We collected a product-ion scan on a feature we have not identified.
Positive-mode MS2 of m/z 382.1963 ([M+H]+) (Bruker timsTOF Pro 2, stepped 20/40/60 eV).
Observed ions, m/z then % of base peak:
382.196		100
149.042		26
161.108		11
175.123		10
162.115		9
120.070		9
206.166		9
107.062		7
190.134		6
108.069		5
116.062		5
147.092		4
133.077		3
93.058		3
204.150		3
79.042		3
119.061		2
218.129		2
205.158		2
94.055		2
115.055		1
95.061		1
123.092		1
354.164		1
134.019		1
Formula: C22H27N3OS
Smiles: c12ccccc1C(C(=O)N(C)CC1CCN(c3ccncc3)CC1)CCS2
Name: N-methyl-N-{[1-(pyridin-4-yl)piperidin-4-yl]methyl}-3,4-dihydro-2H-1-benzothiopyran-4-carboxamide
